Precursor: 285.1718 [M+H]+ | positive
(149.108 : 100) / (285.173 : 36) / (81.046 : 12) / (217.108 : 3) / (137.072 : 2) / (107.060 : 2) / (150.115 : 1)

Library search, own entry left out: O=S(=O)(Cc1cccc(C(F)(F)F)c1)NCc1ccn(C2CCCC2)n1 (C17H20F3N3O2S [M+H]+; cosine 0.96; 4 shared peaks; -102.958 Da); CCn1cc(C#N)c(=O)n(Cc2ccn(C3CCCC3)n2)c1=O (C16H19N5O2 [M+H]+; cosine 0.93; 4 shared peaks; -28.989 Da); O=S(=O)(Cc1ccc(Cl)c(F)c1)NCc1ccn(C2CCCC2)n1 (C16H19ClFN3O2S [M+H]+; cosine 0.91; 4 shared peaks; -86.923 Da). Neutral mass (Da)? 284.1637. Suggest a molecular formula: C16H20N4O. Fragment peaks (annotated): 217.108 C11H13N4O+; 149.108 C9H13N2+; 81.046 C4H5N2+. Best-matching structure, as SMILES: Cc1cc(C(=O)NCc2ccn(C3CCCC3)n2)ccn1. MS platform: Bruker timsTOF Pro 2. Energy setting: 20 eV. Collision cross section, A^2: 172.1.
